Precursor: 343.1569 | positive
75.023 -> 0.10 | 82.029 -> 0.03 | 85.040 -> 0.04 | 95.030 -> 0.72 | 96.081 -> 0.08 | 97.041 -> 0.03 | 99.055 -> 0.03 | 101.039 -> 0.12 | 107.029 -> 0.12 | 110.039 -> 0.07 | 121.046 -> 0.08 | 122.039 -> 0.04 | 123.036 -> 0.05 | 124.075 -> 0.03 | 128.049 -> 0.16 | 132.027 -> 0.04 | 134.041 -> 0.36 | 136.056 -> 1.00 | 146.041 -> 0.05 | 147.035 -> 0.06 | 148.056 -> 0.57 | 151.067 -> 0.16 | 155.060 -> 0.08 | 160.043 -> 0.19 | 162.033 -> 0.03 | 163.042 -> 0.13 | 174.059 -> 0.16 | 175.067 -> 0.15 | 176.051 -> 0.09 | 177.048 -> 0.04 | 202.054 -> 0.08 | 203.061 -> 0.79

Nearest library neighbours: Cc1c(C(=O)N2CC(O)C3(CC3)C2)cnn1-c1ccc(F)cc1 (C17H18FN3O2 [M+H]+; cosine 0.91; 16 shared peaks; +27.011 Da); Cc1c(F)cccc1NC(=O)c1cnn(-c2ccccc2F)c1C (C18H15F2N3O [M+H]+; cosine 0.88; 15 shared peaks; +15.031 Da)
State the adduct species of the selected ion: [M+H]+
Molecular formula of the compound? C18H19FN4O2
What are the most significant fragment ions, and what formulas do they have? 203.061 C11H8FN2O+, 175.067 C10H8FN2+, 174.059 C10H7FN2+, 160.043 C9H5FN2+, 155.060 C10H7N2+, 96.081 C6H10N+, 95.030 C6H4F+, 75.023 C6H3+
Which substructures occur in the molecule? amide; lactam; benzene ring; piperidine; pyrazole; aryl fluoride
Inferred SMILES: Cc1c(C(=O)N2CCCC3C(=O)NCC32)cnn1-c1ccc(F)cc1
Instrument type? Bruker timsTOF Pro 2
Which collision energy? 60 eV
CCS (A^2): 186.2
